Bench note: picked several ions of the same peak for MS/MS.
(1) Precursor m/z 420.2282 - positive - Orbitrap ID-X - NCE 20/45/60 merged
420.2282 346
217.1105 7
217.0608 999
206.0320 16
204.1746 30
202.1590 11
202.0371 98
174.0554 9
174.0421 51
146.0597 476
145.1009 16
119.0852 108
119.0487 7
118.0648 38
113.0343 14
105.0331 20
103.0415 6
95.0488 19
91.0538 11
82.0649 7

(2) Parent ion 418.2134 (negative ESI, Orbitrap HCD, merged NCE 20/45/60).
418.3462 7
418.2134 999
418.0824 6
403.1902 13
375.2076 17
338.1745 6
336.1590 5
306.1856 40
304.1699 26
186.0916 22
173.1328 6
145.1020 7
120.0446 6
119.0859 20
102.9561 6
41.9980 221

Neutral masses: 419.2209 from 420.2282 as [M+H]+; 419.2207 from 418.2134 as [M-H]-.
{"formula": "C25H29N3O3", "fragments": "from the [M+H]+ precursor, 217.0608 C11H9N2O3+, 202.0371 C10H6N2O3+, 174.0421 C9H6N2O2+, 146.0597 C9H8NO+, 119.0852 C9H11+", "smiles": "Cc1ccc(CC2CCN(C(=O)c3ccc(C4(C)NC(=O)NC4=O)cc3)CC2)cc1C"}
